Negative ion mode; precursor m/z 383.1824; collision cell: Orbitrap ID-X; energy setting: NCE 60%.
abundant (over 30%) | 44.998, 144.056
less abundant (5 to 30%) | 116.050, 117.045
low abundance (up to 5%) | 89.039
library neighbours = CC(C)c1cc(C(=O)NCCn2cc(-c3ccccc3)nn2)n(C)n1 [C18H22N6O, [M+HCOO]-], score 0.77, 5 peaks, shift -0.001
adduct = [M+HCOO]-
formula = C18H22N6O
fragments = 144.056 C8H6N3-; 117.045 C7H5N2-
rdbe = 11
smiles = Cc1c(C(=O)NCCn2cc(-c3ccccc3)nn2)cnn1C(C)C
